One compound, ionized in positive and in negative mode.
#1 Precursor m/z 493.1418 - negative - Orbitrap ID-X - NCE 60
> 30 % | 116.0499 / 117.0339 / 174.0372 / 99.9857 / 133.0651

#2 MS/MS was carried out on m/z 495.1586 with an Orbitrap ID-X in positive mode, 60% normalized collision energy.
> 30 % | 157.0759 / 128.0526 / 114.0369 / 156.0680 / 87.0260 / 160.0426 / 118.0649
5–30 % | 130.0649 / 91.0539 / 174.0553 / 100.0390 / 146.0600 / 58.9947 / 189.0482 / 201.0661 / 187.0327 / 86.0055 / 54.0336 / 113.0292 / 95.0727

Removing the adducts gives 494.1491 from 493.1418 as [M-H]-; 494.1513 from 495.1586 as [M+H]+.
State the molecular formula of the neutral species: C26H26N2O6S. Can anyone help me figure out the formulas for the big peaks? from the [M-H]- precursor, 133.0651 C9H9O-, 117.0339 C8H5O-, 116.0499 C8H6N-, 99.9857 C3H2NOS-. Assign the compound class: Amino acids, peptides, and analogues. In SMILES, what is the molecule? CC1(C)SC2C(NC(=O)C(C(=O)Oc3ccc4c(c3)CCC4)c3ccccc3)C(=O)N2C1C(=O)O. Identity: Carindacillin.
